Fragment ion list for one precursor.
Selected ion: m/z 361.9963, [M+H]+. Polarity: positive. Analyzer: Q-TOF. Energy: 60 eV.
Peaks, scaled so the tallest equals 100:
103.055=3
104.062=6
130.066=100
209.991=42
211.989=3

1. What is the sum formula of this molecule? C15H12BrN3OS
2. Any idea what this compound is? 6-bromo-1-{[5-(thiophen-2-yl)-1,3,4-oxadiazol-2-yl]methyl}-2,3-dihydro-1H-indole
3. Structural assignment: Brc1ccc2c(c1)N(Cc1nnc(-c3cccs3)o1)CC2
